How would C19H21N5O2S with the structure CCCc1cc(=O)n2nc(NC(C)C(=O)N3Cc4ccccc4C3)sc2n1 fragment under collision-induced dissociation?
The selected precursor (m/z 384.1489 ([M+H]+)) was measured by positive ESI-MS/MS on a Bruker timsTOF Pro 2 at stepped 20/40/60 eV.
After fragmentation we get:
#Peak m/z	intensity	Ion
237.0809	1.000	C10H13N4OS+
384.1496	0.738	C19H22N5O2S+
120.0815	0.302	C8H10N+
239.0783	0.064
137.0715	0.053
178.0979	0.047
118.0658	0.043	C8H8N+
93.0701	0.037	C7H9+
Ion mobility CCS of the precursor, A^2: 201.7
